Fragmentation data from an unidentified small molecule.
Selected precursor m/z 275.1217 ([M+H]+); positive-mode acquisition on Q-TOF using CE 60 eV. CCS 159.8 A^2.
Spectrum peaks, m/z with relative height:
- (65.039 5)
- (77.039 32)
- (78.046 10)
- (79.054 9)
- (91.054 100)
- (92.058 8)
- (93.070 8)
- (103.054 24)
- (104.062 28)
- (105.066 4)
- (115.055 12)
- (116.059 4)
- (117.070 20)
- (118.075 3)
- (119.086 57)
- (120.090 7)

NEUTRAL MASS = 274.1140
FORMULA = C15H18N2OS
GROUPS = thioether; benzene ring
SMILES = Cc1ccc(C)c(CSCc2nnc(C3CC3)o2)c1
NAME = 2-cyclopropyl-5-({[(2,5-dimethylphenyl)methyl]sulfanyl}methyl)-1,3,4-oxadiazole
